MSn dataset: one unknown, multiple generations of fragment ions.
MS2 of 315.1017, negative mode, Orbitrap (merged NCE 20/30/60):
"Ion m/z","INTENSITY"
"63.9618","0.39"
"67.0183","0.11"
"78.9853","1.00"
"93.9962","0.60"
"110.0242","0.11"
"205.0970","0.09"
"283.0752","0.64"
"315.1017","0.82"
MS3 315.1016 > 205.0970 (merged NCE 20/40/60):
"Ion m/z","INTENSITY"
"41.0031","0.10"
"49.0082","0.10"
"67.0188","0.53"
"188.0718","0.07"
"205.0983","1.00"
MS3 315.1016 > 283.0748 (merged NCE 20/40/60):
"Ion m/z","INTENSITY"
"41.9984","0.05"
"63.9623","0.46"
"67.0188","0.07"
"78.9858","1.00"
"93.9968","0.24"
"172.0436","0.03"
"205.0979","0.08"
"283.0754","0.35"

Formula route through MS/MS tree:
C13H19N2O5S- -(C2H6O3S)-> C11H13N2O2-
C13H19N2O5S- -(CH4O)-> C12H15N2O4S-
1. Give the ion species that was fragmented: [M-H]-
2. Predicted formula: C13H20N2O5S
3. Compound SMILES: COC1(CNC(=O)c2ccoc2)CCN(S(C)(=O)=O)CC1
